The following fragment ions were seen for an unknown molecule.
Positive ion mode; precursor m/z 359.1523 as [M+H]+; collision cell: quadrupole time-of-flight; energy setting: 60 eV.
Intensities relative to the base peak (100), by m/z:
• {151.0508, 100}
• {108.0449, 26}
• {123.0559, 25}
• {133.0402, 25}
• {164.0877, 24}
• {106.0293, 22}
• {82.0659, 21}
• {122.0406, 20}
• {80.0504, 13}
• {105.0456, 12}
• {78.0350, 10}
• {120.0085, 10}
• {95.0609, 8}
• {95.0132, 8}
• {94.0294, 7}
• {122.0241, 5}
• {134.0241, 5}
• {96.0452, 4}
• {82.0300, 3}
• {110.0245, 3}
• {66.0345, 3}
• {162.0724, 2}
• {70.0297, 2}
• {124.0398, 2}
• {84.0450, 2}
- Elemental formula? C18H19FN4O3
- Resolved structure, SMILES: C1(NC(=O)c2cc(C(N)=O)cn2C)CCCN(c2ccccc2F)C1=O
